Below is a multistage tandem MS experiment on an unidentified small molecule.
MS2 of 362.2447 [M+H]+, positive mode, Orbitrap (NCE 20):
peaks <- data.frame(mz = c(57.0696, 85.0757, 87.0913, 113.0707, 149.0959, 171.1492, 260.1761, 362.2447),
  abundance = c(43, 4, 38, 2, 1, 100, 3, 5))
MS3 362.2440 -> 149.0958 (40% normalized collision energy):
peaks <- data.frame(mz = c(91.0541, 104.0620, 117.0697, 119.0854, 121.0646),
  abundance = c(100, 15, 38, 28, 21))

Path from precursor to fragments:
C20H32N3O3+ -(C10H19N3O2)-> C10H13O+
FORMULA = C20H31N3O3
SMILES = COc1cccc(CCCNC(=O)N2CCN(C(=O)C(C)(C)C)CC2)c1
NAME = 4-(2,2-dimethylpropanoyl)-N-[3-(3-methoxyphenyl)propyl]piperazine-1-carboxamide
